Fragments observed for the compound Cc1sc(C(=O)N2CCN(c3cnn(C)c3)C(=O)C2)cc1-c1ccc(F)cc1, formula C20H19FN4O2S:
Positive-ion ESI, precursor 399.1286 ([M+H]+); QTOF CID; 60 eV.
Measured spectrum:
127.055: 5, 146.053: 7, 147.061: 75, 171.027: 4 C11H7S+, 189.017: 2 C11H6FS+, 190.025: 3 C11H7FS+, 191.033: 6 C11H8FS+, 219.028: 100 C12H8FOS+
CCS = 209.9
